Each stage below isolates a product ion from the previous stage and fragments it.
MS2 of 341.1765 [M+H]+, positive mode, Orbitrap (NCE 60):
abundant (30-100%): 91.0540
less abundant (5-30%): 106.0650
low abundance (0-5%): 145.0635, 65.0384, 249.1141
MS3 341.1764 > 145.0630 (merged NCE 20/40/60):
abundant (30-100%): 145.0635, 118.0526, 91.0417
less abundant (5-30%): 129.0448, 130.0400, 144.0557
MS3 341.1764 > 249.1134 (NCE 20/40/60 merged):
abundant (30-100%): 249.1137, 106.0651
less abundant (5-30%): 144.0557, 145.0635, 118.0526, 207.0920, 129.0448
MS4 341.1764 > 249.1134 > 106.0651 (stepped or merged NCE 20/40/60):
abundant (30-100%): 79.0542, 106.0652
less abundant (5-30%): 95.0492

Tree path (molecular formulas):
C22H21N4+ -(C14H14N)-> C8H7N3+
C22H21N4+ -(C7H8)-> C15H13N4+ -(C8H5N3)-> C7H8N+
What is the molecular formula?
C22H20N4
What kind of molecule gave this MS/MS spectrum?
Diazanaphthalenes / Benzodiazines
SMILES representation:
c1ccc(CNc2nc(NCc3ccccc3)c3ccccc3n2)cc1
Assigned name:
DBeQ
